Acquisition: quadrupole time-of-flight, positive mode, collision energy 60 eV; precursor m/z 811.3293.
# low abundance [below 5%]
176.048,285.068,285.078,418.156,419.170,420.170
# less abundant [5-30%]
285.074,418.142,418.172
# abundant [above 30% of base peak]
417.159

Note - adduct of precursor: [2M+Na]+. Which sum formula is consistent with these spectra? C23H23FN2O3. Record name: N-{[4-fluoro-3-(hydroxymethyl)phenyl]methyl}-3-[(2-methyl-2,3-dihydro-1H-indol-1-yl)methyl]furan-2-carboxamide. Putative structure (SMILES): CC1Cc2ccccc2N1Cc1ccoc1C(=O)NCc1ccc(F)c(CO)c1.
